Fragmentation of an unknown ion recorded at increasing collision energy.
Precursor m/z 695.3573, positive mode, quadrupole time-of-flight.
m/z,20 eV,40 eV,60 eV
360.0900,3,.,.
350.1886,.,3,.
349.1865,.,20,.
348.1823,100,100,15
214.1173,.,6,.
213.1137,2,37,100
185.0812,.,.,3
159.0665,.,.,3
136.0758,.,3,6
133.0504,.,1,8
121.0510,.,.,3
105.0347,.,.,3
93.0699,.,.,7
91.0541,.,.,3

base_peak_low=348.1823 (C20H22N5O+); base_peak_high=213.1137 (C12H13N4+)
ADDUCT: [2M+H]+
FRAGMENTS: 348.1823 C20H22N5O+; 213.1137 C12H13N4+
FORMULA: C20H21N5O
SMILES: c1nc(C#N)cnc1N1C2CCC1CC(N(C)C(=O)c1ccccc1)C2
NAME: N-[8-(5-cyanopyrazin-2-yl)-8-azabicyclo[3.2.1]octan-3-yl]-N-methylbenzamide
